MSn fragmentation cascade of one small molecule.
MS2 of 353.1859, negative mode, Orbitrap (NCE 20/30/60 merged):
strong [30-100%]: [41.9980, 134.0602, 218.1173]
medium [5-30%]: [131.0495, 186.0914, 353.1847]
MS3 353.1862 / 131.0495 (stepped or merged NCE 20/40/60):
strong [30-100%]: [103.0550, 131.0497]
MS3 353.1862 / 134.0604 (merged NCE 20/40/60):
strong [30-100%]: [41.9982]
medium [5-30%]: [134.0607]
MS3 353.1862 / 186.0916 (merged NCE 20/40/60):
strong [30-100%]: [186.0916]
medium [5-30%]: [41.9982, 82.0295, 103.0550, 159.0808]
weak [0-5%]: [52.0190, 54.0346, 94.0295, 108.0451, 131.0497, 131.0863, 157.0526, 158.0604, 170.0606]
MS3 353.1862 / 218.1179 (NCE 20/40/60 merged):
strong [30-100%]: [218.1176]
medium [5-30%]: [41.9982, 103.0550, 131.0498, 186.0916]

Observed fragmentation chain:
C21H25N2O3-, minus C12H18N2O2 gives C9H7O-
C21H25N2O3-, minus C13H17NO2 gives C8H8NO-
C21H25N2O3-, minus C9H13NO2 gives C12H12NO-
C21H25N2O3-, minus C8H9NO gives C13H16NO2-
adduct	[M-H]-
formula	C21H26N2O3
smiles	COCCCNC(=O)C(Cc1ccccc1)NC(=O)c1ccc(C)cc1
